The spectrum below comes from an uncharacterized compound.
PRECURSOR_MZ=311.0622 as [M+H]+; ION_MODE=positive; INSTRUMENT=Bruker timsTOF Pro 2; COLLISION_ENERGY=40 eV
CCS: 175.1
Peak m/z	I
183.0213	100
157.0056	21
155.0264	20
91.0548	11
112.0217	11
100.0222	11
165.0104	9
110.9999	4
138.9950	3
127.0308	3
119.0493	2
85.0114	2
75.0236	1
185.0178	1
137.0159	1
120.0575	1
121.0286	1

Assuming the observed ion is [M+H]+, M is 311.0622 - 1.0073 = 310.0549 Da.
84 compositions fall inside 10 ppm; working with C14H15ClN2O2S (+2.1 ppm; RDBE 8).
Interpreting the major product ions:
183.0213 C9H8ClO2+, loss of C5H8N2S
157.0056 C7H6ClO2+, loss of C7H10N2S
155.0264 C8H8ClO+, loss of C6H8N2OS
112.0217 C5H6NS+, loss of C9H10ClNO2
91.0548 C7H7+, loss of C7H9ClN2O2S; benzyl/tropylium
Result: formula C14H15ClN2O2S, SMILES Cc1ncsc1CNCc1cc(Cl)c2c(c1)OCCO2
